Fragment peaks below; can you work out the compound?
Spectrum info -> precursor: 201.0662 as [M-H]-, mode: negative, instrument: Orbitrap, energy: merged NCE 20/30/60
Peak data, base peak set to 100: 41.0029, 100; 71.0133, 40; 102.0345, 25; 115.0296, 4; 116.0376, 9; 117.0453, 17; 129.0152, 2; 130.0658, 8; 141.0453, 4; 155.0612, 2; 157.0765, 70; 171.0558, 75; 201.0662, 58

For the [M-H]- case the neutral comes to 201.0662 + 1.0073 = 202.0735 Da.
My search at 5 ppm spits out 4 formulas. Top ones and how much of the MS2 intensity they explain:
C6H11ClN6 +0.5 ppm, 0%
C8H14ClF3 -0.7 ppm, 0%
C6H10F4N2O +2.7 ppm, 28%
C11H10N2O2 -3.7 ppm, 99%
Since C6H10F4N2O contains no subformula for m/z 157.0765, and C11H10N2O2 yields C10H9N2-, the latter is preferred.
Record: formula C11H10N2O2; mass accuracy -3.7 ppm; RDBE 8; chosen by fragment support.
The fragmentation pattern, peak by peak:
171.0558 C10H7N2O-, loss of formaldehyde (CH2O)
157.0765 C10H9N2-, loss of carbon dioxide (CO2)
102.0345 C7H4N-, loss of C4H5NO2
71.0133 C3H3O2-, loss of C8H6N2
41.0029 C2HO-, loss of C9H8N2O
Output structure C1C(C(=O)O)CN1c1ccccc1C#N, formula C11H10N2O2.
